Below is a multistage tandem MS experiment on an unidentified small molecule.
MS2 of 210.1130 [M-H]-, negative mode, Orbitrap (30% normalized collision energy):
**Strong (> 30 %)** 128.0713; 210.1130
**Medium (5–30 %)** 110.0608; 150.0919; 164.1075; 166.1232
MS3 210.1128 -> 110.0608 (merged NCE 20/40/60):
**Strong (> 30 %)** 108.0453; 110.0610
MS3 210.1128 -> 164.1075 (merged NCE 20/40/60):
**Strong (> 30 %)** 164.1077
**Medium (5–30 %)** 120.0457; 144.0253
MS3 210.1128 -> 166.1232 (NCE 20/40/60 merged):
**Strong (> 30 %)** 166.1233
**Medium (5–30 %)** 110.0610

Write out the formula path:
C11H16NO3- -(C5H8O2)-> C6H8NO-
C11H16NO3- -(CH2O2)-> C10H14NO-
C11H16NO3- -(CO2)-> C10H16NO-
Q: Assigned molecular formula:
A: C11H17NO3
Q: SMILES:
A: CC1CC1C(=O)N1CCCCC1C(=O)O
